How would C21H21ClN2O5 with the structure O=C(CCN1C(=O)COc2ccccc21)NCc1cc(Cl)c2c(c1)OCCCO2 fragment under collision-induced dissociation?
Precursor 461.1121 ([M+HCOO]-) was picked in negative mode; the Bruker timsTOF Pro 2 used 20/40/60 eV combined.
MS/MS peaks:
- 118.031 (6)
- 120.046 (20)
- 148.040 (95)
- 202.051 (2)
- 415.106 (100)
Collision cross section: 199.4
